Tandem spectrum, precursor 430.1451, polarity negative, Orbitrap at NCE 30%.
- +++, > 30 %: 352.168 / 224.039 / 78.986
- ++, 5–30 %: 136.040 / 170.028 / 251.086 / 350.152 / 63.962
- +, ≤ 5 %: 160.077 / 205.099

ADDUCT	[M-H]-
NEUTRAL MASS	431.1515
PRECURSOR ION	C21H24N3O5S-
FRAGMENTS	352.168 C20H22N3O3-; 224.039 C10H10NO3S-; 78.986 CH3O2S-
FORMULA	C21H25N3O5S
RDBE	11
GROUPS	amide, aniline nitrogen, sulfonamide, benzene ring, morpholine
SMILES	CC(C(=O)Nc1ccccc1C(=O)N1CCOCC1)N(c1ccccc1)S(C)(=O)=O
